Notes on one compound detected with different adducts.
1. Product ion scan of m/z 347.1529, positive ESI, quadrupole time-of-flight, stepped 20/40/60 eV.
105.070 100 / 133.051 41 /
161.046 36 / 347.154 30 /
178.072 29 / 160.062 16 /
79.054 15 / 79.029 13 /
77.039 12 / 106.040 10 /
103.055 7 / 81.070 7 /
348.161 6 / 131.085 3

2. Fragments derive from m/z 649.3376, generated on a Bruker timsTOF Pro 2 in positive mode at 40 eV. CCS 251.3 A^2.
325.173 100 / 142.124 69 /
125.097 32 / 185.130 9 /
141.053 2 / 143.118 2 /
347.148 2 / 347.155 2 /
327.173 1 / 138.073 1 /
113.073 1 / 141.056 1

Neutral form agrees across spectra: 324.1637 from 347.1529 as [M+Na]+; 324.1652 from 649.3376 as [2M+H]+.
Q: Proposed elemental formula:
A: C17H22F2N2O2
Q: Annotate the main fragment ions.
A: from the [2M+H]+ precursor, 325.173 C17H23F2N2O2+; 185.130 C9H17N2O2+; 142.124 C8H16NO+; 125.097 C8H13O+
Q: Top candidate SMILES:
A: CC(NC(=O)NC1C2CCOC2C1(C)C)c1ccc(F)c(F)c1
Q: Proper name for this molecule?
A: 1-[1-(3,4-difluorophenyl)ethyl]-3-{7,7-dimethyl-2-oxabicyclo[3.2.0]heptan-6-yl}urea
